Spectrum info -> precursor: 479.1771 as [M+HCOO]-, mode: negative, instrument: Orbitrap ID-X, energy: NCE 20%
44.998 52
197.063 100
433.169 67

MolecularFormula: C21H27FN4O3S
Precursor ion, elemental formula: C22H28FN4O5S-
Please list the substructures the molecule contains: amide, sulfone, benzene ring, piperidine, pyrimidine, aryl fluoride
Structure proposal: CC(C)S(=O)(=O)c1ccc(CC(=O)NCC2CCN(c3ncc(F)cn3)CC2)cc1
